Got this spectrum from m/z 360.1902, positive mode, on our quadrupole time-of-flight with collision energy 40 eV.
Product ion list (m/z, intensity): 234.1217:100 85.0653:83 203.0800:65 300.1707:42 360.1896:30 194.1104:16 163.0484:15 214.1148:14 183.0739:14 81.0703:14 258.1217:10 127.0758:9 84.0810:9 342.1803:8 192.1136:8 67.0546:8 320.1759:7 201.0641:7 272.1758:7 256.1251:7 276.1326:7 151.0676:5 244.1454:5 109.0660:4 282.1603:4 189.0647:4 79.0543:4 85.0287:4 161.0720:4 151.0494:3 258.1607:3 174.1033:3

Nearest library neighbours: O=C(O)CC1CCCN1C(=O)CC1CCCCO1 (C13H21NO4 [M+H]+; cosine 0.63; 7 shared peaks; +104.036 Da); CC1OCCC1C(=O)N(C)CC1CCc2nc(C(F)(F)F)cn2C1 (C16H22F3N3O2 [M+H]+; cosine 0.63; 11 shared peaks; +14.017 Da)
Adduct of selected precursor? [M+H]+
Exact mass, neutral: 359.1821
Which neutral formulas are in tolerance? C17H24F3N3O2 (+2.4 ppm), C16H29ClF3NO2 (-2.7 ppm), C19H31ClFNS (-5.7 ppm); 49 CHNOPSFCl formulas within 10 ppm
What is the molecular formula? C17H24F3N3O2
What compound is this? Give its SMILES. CN(CC1CCc2nc(C(F)(F)F)cn2C1)C(=O)CC1CCCCO1
